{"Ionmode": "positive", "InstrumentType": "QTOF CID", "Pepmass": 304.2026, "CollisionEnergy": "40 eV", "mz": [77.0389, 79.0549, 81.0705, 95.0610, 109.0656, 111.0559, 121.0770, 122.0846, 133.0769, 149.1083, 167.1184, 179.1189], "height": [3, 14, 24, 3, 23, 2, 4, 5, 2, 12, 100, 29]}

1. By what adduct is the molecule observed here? [M+H]+
2. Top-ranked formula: C17H25N3O2
3. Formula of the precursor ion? C17H26N3O2+
4. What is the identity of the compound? 2-cyclobutylidene-N-{[(2R,3S)-2-(1-methyl-1H-imidazol-2-yl)oxan-3-yl]methyl}propanamide
5. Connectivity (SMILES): CC(C(=O)NCC1CCCOC1c1nccn1C)=C1CCC1
